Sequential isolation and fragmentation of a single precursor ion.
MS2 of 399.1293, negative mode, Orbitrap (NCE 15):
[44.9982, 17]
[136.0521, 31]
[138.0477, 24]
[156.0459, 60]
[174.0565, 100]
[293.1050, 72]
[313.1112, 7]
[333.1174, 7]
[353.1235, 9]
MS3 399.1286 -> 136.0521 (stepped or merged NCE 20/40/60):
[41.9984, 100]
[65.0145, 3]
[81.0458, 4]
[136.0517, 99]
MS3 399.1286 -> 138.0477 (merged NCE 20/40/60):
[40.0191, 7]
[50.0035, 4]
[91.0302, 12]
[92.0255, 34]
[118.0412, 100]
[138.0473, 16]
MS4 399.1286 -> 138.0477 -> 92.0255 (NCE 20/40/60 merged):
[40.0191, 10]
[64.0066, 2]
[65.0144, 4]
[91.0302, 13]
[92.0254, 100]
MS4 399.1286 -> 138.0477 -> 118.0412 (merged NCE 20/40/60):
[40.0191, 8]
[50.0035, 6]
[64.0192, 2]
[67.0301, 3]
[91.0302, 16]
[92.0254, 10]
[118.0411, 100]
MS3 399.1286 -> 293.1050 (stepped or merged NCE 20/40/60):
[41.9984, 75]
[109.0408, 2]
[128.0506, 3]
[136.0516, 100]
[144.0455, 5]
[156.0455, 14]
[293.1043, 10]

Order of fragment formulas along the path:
C17H18F3N4O4- -(C11H12F3NO3)-> C6H6N3O-
C17H18F3N4O4- -(C11H13F2NO4)-> C6H5FN3- -(C2H3F)-> C4H2N3-
C17H18F3N4O4- -(C11H13F2NO4)-> C6H5FN3- -(FH)-> C6H4N3-
1. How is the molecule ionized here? [M+HCOO]-
2. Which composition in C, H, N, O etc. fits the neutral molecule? C16H17F3N4O2
3. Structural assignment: O=C(NCc1nccn1CC(F)(F)F)NC1c2ccccc2CC1O
